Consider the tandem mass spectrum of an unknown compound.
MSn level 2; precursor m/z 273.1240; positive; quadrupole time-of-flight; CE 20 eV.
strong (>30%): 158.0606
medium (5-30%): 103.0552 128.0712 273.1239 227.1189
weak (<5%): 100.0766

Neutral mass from [M+H]+: 273.1240 - 1.0073 = 272.1167 Da.
Exam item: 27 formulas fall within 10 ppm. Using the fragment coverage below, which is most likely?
C7H18ClFN6O2 +1.3 ppm, 80%
C15H16N2O3 +2.3 ppm, 99%
C7H20N4O5S +4.7 ppm, 80%
C9H17N6O2P +6.1 ppm, 94%
C8H13FN8O2 +8.0 ppm, 94%
Formula C15H16N2O3 matches the most product ion signal (+2.3 ppm, 9 rings plus double bonds).
Candidate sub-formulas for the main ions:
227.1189 C14H15N2O+, loss of formic acid (or H2O + CO) (CH2O2)
158.0606 C10H8NO+, loss of C5H9NO2
128.0712 C6H10NO2+, loss of C9H7NO
Verdict: O=C(O)C1CCCN1Cc1ncc(-c2ccccc2)o1 (formula C15H16N2O3).
Mirror-image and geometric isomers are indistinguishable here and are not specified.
